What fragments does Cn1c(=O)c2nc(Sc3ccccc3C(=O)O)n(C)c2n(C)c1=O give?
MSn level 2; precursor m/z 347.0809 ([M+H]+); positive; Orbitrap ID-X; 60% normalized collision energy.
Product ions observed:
67.0288 6
69.0444 3
108.0553 18
109.0103 12 C6H5S+
135.9975 3 C7H4OS+
136.0504 5
137.0052 100 C7H5OS+
149.0053 4
153.0001 7 C7H5O2S+
162.0005 79
176.0164 6
187.0323 4
189.9955 4
193.0718 13 C8H9N4O2+
203.0272 17
216.0588 4
242.0017 4
244.0537 5
257.0251 24
272.0487 26 C13H10N3O2S+
